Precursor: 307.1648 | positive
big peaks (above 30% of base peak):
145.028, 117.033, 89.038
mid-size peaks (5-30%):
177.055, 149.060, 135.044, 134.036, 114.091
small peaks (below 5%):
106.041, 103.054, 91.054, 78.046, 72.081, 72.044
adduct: [M+H]+
formula: C16H22N2O4
fragments: 145.028 C9H5O2+, 117.033 C8H5O+, 89.038 C7H5+
class: Phenylpropanoids and polyketides > Cinnamic acids and derivatives > Hydroxycinnamic acids and derivatives
name: (E)-N-(4-acetamidobutyl)-3-(4-hydroxy-3-methoxyphenyl)prop-2-enamide
smiles: C(CCNC(C)=O)CNC(=O)C=Cc1ccc(O)c(OC)c1
instrument: Orbitrap ID-X
collision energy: NCE 60
